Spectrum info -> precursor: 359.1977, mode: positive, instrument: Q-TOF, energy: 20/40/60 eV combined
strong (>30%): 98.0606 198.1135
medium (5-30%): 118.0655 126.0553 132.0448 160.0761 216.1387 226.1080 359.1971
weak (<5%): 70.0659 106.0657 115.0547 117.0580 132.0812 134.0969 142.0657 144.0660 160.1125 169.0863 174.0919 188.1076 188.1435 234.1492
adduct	[M+H]+
formula	C20H26N2O4
smiles	CC(C)C(OC(=O)C1CCC(=O)NC1)C(=O)N1CCCc2ccccc21
